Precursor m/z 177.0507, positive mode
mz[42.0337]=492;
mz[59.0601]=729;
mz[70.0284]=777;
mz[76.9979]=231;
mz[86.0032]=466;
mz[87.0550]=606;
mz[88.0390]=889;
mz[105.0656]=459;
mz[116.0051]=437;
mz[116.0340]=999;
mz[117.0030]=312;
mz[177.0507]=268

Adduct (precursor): [M+H]+. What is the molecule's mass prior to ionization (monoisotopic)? 176.0433. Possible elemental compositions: C5H8N2O5 (+0.6 ppm), C11H6F2 (-1.9 ppm), C6H12N2S2 (-4.4 ppm), C8H13ClS (+4.4 ppm). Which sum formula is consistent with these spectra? C5H8N2O5. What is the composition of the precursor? C5H9N2O5+. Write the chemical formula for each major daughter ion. 116.0340 C4H6NO3+, 105.0656 C3H9N2O2+, 88.0390 C3H6NO2+, 87.0550 C3H7N2O+, 70.0284 C3H4NO+, 59.0601 C2H7N2+, 42.0337 C2H4N+. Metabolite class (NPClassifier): Amino acids and Peptides > Small peptides. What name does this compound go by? Dencichin. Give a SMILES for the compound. NC(CNC(=O)C(=O)O)C(=O)O. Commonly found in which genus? Lathyrus. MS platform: Orbitrap ID-X, MSn scans merged into one pseudo-MS2. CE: stepped or merged NCE 15/20/40/60.
